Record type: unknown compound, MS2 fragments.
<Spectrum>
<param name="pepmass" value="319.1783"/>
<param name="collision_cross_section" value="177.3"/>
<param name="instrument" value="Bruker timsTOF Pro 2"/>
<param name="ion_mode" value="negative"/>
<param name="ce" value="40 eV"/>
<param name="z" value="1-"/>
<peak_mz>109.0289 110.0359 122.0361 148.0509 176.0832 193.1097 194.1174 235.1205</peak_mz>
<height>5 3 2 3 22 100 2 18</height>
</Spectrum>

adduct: [M-H]-
formula: C16H24N4O3
smiles: O=C(CC1(O)CCCC1)NC1CCCN(c2ncc[nH]c2=O)C1
